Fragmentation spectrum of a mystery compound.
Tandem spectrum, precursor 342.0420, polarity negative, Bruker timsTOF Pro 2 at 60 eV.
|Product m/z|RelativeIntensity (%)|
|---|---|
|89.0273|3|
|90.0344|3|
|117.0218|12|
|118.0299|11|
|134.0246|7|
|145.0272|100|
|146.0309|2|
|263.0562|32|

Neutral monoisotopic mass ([M-H]-): 342.0420 + 1.0073 = 343.0493 Da
Searched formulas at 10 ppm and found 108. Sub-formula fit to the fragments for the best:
C10H18NO8PS +0.6 ppm, 100%
C9H12ClF2N5O5 -0.7 ppm, 100%
C15H12F3NO3S +0.8 ppm, 100%
C13H9N7O3S +1.5 ppm, 100%
The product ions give C15H12F3NO3S and C13H9N7O3S the same support; formula: C15H12F3NO3S (+0.8 ppm, RDBE 9).
Formulas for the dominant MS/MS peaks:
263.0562 C14H8F3NO-, loss of CH3O2S
145.0272 C7H4F3-, loss of C8H7NO3S
118.0299 C7H4NO-, loss of C8H7F3O2S
117.0218 C7H3NO-, loss of C8H8F3O2S
Here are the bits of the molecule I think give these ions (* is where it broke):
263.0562 *c1ccc(NC(=O)c2cccc(C(F)(F)F)c2)cc1
145.0272 *c1cccc(C(F)(F)F)c1
Output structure C(F)(F)(F)c1cccc(C(=O)Nc2ccc(S(C)(=O)=O)cc2)c1, formula C15H12F3NO3S.
